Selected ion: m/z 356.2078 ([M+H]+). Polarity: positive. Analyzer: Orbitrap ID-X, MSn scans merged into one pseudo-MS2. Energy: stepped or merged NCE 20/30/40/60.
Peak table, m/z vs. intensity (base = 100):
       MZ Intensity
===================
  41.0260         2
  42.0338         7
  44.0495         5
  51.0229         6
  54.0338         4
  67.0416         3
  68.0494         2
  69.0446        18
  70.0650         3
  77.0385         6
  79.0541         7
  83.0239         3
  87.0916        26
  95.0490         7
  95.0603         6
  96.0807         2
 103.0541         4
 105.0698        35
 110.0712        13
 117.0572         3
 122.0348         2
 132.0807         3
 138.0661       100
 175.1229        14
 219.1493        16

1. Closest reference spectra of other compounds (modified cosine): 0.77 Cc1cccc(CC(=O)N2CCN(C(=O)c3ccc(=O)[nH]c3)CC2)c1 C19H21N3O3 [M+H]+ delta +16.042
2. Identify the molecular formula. C19H25N5O2
3. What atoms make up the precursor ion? C19H26N5O2+
4. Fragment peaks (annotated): 138.0661 C6H8N3O+, 105.0698 C8H9+, 87.0916 C4H11N2+
5. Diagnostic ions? 77.0385 = phenyl
6. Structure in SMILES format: Cc1ccc(CC(=O)N2CCN(C(=O)Nc3cc(C)nn3C)CC2)cc1
